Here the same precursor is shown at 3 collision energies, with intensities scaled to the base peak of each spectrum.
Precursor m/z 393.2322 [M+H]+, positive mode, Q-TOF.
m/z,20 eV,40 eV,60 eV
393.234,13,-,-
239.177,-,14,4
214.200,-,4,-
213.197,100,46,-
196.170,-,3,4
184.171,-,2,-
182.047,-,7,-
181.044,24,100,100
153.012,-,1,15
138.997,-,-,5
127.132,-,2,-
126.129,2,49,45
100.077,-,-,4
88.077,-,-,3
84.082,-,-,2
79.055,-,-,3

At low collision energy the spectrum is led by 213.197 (C12H25N2O+); at high energy, 181.044 (C8H9N2OS+) takes over.
1. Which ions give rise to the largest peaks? 239.177 C13H23N2O2+; 213.197 C12H25N2O+; 181.044 C8H9N2OS+; 153.012 C6H5N2OS+; 126.129 C8H16N+
2. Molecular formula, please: C20H32N4O2S
3. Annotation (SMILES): O=C(Nc1nc2c(s1)CCCC2)N1CCC(CCCN2CCOCC2)CC1
